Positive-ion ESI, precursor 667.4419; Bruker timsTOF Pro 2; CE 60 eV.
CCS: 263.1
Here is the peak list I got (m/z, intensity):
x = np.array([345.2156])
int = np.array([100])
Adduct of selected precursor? [2M+Na]+. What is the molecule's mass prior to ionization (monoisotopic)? 322.2256. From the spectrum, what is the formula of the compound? C18H30N2O3. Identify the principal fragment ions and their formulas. 345.2156 C18H30N2NaO3+.
